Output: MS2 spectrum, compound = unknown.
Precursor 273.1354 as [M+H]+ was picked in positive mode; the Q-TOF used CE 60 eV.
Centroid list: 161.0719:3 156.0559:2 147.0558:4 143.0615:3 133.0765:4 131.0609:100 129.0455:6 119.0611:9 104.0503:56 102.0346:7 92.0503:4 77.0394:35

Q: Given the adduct [M+H]+, what is the neutral mass? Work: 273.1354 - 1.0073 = 272.1281 Da.
Filtering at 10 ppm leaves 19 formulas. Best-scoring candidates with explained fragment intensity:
C11H17FN4O3 -1.3 ppm, 46%
C14H16N4O2 +2.9 ppm, 100%
C12H21N2O3P -3.1 ppm, 46%
C9H17ClN8 +6.1 ppm, 50%
The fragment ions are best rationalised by C14H16N4O2 (delta +2.9 ppm, RDBE 9).
My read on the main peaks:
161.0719 C9H9N2O+, loss of C5H8N2O
147.0558 C8H7N2O+, loss of C6H10N2O
133.0765 C8H9N2+, loss of C6H8N2O2
131.0609 C8H7N2+, loss of C6H10N2O2
129.0455 C8H5N2+, loss of C6H12N2O2
119.0611 C7H7N2+, loss of C7H10N2O2
102.0346 C7H4N+, loss of C7H13N3O2
77.0394 C6H5+, loss of C8H12N4O2; phenyl
Substructure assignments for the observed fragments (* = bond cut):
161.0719 *Cn1c(CO)nc2ccccc21
147.0558 *n1c(CO)nc2ccccc21
119.0611 *c1nc2ccccc2n1*
Identity: (1-{[3-(propan-2-yl)-1,2,4-oxadiazol-5-yl]methyl}-1H-1,3-benzodiazol-2-yl)methanol, C14H16N4O2, structure CC(C)c1noc(Cn2c(CO)nc3ccccc32)n1.
